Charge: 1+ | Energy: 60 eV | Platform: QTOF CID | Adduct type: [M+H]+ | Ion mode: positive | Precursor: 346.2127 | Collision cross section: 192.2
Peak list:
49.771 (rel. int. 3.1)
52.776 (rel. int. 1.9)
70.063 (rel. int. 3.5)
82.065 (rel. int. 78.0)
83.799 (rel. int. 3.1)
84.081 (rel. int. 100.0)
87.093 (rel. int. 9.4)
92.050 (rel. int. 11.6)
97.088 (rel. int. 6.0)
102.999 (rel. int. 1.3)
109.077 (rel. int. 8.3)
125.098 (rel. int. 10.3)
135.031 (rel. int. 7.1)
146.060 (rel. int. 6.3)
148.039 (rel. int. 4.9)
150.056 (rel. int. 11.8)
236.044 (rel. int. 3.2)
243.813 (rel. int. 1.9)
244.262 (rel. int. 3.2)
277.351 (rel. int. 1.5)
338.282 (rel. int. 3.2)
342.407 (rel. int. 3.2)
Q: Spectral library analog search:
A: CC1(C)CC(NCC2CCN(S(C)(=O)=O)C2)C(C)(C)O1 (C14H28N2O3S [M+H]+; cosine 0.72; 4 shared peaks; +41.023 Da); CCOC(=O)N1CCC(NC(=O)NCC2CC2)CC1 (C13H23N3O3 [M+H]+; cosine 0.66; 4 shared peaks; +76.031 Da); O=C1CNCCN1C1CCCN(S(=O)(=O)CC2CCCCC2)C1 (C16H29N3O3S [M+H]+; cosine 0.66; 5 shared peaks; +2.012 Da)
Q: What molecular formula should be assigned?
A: C19H27N3O3
Q: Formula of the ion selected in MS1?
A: C19H28N3O3+
Q: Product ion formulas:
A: 150.056 C8H8NO2+; 125.098 C8H13O+; 92.050 C6H6N+; 84.081 C5H10N+; 82.065 C5H8N+
Q: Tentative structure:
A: COc1cc(C#N)ccc1OCCCC(=O)N1CC(C)C(N(C)C)C1
